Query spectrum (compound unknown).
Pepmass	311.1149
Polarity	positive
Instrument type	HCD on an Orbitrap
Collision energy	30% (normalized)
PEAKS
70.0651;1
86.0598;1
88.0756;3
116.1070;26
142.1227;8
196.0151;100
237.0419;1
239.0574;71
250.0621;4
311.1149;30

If [M+H]+ is correct, the neutral compound is 311.1149 - 1.0073 = 310.1076 Da.
5 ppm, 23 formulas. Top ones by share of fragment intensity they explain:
C10H20Cl2N6O +0.2 ppm, 100%
C11H17F3N4OS +0.3 ppm, 100%
C13H15FN4O4 -0.4 ppm, 100%
C14H19N2O4P -2.0 ppm, 100%
C15H19ClN2O3 -2.6 ppm, 100%
Fragment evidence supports C11H17F3N4OS and C10H20Cl2N6O equally; accepted formula C11H17F3N4OS at +0.3 ppm with RDBE 4.
Proposed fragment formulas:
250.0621 C9H11F3N3S+, loss of C2H7NO
239.0574 C7H10F3N4S+, loss of C4H8O
196.0151 C5H5F3N3S+, loss of C6H13NO
142.1227 C8H16NO+, loss of C3H2F3N3S
116.1070 C6H14NO+, loss of C5H4F3N3S
88.0756 C4H10NO+, loss of C7H8F3N3S
The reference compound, CC1(C)CN(CCNc2nc(C(F)(F)F)ns2)CCO1, has the formula C11H17F3N4OS.
